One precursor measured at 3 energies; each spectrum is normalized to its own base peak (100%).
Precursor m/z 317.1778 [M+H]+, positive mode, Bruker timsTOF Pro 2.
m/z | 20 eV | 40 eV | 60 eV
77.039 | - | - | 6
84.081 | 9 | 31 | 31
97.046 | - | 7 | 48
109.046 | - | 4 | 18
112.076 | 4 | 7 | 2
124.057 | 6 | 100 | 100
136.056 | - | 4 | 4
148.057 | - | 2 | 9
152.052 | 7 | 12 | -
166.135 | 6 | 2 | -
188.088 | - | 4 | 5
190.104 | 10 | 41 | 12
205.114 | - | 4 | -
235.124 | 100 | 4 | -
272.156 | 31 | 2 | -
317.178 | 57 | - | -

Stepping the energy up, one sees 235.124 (C13H16FN2O+) lose its lead to 124.057 (C7H7FN+).
Molecular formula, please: C17H21FN4O. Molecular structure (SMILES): C1CC(Cn2cc(C)cn2)N(C(C(N)=O)c2ccc(F)cc2)C1. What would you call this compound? 2-(4-fluorophenyl)-2-{2-[(4-methyl-1H-pyrazol-1-yl)methyl]pyrrolidin-1-yl}acetamide.
